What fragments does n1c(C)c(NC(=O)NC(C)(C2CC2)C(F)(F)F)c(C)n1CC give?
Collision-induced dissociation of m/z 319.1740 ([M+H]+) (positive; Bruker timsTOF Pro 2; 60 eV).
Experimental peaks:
138.067[100],
166.099[34],
95.061[24],
121.040[17],
96.068[12],
123.043[11],
110.072[11],
69.045[7]
